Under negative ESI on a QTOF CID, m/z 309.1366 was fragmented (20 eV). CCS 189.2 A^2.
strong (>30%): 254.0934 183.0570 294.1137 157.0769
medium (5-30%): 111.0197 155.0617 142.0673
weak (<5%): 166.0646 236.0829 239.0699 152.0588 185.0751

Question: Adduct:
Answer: [M-H]-
Question: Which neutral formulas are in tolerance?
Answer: C11H24Cl2N6 (-0.2 ppm), C17H18N4O2 (+2.9 ppm), C16H23ClN2O2 (-3.0 ppm), C12H18F4N4O (+7.1 ppm); 32 CHNOPSFCl formulas within 10 ppm
Question: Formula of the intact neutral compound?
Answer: C17H18N4O2
Question: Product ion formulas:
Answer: 294.1137 C16H14N4O2-; 183.0570 C11H7N2O-; 157.0769 C10H9N2-
Question: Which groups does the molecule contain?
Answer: urea, benzene ring, pyridine
Question: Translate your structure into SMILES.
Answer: CCc1noc(C)c1NC(=O)NCc1ccc2ncccc2c1
